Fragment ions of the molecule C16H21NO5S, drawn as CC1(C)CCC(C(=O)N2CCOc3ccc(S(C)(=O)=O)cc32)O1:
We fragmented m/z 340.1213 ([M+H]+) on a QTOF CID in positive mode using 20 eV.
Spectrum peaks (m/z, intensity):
m/e                     relative abundance %
79.055                  3
81.070                  40
99.081                  100
135.068                 6
214.054                 17
243.124                 3
322.111                 6
340.122                 14
CCS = 179.0
